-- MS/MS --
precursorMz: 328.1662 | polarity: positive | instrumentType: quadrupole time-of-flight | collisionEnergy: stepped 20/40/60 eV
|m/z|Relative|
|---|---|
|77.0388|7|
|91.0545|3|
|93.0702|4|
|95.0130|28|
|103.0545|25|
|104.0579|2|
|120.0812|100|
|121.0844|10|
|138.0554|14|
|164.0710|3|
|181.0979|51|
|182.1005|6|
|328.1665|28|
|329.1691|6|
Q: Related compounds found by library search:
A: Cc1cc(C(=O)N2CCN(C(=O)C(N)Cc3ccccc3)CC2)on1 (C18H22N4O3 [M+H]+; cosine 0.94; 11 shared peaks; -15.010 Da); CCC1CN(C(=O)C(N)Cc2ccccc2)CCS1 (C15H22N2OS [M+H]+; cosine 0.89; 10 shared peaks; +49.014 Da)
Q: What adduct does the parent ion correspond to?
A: [M+H]+
Q: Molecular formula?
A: C18H21N3O3
Q: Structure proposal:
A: NC(Cc1ccccc1)C(=O)N1CCN(C(=O)c2ccco2)CC1
